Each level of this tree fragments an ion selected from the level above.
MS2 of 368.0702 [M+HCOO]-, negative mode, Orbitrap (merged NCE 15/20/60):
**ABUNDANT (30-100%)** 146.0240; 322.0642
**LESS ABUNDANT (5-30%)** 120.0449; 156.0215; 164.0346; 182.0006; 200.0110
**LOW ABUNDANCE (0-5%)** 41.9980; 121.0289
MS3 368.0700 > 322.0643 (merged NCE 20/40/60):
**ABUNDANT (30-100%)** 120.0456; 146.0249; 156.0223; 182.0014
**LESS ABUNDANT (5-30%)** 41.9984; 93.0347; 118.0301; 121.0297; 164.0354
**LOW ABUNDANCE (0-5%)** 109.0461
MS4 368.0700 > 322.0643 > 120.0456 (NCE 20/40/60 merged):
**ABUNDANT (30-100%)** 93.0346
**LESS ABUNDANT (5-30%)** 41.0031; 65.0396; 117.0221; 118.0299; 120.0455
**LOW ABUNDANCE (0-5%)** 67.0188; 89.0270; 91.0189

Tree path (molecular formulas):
C17H16ClFNO5- -(CH2O2)-> C16H14ClFNO3- -(C9H8ClFO2)-> C7H6NO-
formula	C16H15ClFNO3
smiles	O=C(NCc1ccc(Cl)c(O)c1)OCCc1ccc(F)cc1
name	4-FLUOROPHENETHYL 4-CHLORO-3-HYDROXYBENZYLCARBAMATE
